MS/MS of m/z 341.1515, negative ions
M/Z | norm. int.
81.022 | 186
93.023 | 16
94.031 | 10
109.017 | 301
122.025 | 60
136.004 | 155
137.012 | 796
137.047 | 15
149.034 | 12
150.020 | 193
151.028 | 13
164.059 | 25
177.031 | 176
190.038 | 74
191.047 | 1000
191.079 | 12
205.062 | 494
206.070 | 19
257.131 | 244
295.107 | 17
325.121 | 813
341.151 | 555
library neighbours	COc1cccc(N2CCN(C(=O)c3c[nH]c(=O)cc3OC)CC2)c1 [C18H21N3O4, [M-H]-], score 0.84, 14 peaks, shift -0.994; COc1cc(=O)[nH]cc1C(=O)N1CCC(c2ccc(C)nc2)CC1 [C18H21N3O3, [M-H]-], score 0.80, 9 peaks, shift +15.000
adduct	[M-H]-
formula	C19H22N2O4
fragments	325.121 C18H17N2O4-; 257.131 C15H17N2O2-; 205.062 C10H9N2O3-; 191.047 C9H7N2O3-; 109.017 C5H3NO2-
smiles	COc1cccc(C2CCN(C(=O)c3c[nH]c(=O)cc3OC)CC2)c1
name	4-methoxy-5-[4-(3-methoxyphenyl)piperidine-1-carbonyl]-1,2-dihydropyridin-2-one
instrument	Bruker timsTOF Pro 2
collision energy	40 eV
ccs	195.1
